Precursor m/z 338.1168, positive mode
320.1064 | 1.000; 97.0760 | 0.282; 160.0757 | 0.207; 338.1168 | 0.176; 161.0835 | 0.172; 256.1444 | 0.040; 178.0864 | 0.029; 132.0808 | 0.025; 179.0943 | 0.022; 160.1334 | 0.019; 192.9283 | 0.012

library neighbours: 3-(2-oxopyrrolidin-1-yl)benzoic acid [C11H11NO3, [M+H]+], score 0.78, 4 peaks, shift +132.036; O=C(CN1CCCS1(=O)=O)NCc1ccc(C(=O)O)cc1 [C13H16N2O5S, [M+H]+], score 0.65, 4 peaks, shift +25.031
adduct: [M+H]+
formula: C15H19N3O4S
fragments: 320.1064 C15H18N3O3S+, 161.0835 C10H11NO+, 160.0757 C10H10NO+, 97.0760 C5H9N2+
neutral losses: H2O (water) to 320.1064
smiles: Cc1cnn(C)c1S(=O)(=O)Nc1ccc(CCCC(=O)O)cc1
instrument: Orbitrap ID-X
collision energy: 20% (normalized)
